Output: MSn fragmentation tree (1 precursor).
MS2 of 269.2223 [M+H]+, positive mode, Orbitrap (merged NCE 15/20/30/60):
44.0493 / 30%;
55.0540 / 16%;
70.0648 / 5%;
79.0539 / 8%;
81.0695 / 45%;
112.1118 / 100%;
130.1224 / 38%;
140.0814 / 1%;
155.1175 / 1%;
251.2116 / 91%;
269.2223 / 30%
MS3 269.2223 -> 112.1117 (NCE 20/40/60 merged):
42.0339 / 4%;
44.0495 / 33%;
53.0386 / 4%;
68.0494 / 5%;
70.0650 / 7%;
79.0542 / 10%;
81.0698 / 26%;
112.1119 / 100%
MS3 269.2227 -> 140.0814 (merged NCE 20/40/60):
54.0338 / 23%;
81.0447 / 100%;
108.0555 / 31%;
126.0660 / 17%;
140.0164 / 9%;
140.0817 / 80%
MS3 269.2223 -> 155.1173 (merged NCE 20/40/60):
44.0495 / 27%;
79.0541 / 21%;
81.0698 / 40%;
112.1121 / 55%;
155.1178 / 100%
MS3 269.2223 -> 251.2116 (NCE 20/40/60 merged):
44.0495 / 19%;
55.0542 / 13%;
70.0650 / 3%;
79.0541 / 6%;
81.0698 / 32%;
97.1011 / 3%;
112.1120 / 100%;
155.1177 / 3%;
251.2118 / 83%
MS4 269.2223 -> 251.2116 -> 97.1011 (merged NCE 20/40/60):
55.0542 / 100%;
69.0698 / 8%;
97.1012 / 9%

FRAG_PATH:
C15H29N2O2+ -(C8H15NO2)-> C7H14N+
C15H29N2O2+ -(C7H14O)-> C8H15N2O+
C15H29N2O2+ -(H2O)-> C15H27N2O+ -(C8H14N2O)-> C7H13+
Question: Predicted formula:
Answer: C15H28N2O2
Question: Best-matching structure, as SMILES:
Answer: C1CCC(O)(CN(C)C(=O)NC2CCCCCC2)C1
